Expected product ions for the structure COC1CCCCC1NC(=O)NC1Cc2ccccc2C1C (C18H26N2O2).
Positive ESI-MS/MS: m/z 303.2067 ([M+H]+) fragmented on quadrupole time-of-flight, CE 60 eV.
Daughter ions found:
strong (>30%): 79.0544 [C6H7+] 81.0700 [C6H9+] 91.0546 [C7H7+] 98.0968 [C6H12N+]
medium (5-30%): 77.0387 [C6H5+] 115.0547 [C9H7+] 116.0624 [C9H8+] 129.0704 [C10H9+] 131.0862 [C10H11+]
weak (<5%): 65.0385 [C5H5+] 128.0625 [C10H8+]
